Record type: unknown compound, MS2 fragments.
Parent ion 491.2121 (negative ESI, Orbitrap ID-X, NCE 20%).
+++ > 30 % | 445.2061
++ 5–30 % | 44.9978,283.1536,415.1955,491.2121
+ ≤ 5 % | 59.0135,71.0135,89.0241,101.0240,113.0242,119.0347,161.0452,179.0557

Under [M+HCOO]-, neutral M equals 491.2121 - 44.9982 = 446.2139 Da.
5 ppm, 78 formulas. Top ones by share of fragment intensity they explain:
C18H26N10O4 +0.1 ppm, 100%
C22H35FO6S +0.1 ppm, 100%
C20H29F3N4O4 -0.4 ppm, 100%
C18H34N6O3S2 +1.2 ppm, 100%
C21H34O10 -2.9 ppm, 100%
Fragment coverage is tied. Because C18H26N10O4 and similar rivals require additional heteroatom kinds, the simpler C21H34O10 is chosen (-2.9 ppm; RDBE 5).
Breaking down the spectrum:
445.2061 C21H33O10-, loss of formic acid from the adduct (CH2O2)
415.1955 C20H31O9-, loss of C2H4O3
283.1536 C15H23O5-, loss of C7H12O7
161.0452 C6H9O5-, loss of C16H26O7
89.0241 C3H5O3-, loss of C19H30O9
44.9978 CHO2-, loss of C21H34O10
Here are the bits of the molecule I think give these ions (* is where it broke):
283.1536 *OC(C)(C)C1CCC2(CO)OC(=O)CC2C(C(C)=O)C1
161.0452 *C1OC(CO)C(O)C(O)C1O
How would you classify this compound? Organooxygen compounds / Carbohydrates and carbohydrate conjugates
Q: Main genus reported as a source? Atractylodes
Correct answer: CC(=O)C1CC(C(C)(C)OC2OC(CO)C(O)C(O)C2O)CCC2(CO)OC(=O)CC12 with formula C21H34O10
